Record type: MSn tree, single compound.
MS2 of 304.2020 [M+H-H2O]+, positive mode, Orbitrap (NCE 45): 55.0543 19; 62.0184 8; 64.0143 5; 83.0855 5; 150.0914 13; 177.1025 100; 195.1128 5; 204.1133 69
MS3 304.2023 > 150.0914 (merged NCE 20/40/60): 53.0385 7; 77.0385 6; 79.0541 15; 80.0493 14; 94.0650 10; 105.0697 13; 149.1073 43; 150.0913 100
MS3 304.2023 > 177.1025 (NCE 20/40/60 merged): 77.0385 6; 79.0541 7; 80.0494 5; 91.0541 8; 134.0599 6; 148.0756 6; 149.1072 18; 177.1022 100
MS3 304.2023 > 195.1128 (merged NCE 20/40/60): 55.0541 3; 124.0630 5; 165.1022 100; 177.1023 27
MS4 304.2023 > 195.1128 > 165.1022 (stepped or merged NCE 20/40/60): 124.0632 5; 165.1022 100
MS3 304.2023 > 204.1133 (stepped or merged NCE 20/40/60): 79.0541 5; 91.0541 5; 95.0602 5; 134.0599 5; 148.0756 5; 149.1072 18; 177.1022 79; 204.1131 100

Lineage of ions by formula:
C17H26N3O2+ -(C7H13NO)-> C10H13N2O+
C17H26N3O2+ -(C6H12O)-> C11H14N3O+
formula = C17H27N3O3
smiles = CCC(C)C(CO)NC(=O)Cn1nc2c(cc1=O)CCCCC2
